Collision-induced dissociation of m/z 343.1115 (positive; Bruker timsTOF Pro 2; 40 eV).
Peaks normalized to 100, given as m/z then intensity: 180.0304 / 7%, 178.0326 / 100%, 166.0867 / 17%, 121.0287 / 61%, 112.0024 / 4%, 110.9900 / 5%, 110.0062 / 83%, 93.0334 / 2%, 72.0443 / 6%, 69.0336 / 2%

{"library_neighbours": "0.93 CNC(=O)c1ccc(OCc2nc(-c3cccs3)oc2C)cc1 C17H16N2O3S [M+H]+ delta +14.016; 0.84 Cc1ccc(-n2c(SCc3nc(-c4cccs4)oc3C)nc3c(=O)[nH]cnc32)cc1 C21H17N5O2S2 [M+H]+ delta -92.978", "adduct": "[M+H]+", "neutral_mass": "342.1038", "formula": "C18H18N2O3S", "smiles": "Cc1oc(-c2ccsc2)nc1COc1ccc(C(=O)N(C)C)cc1"}
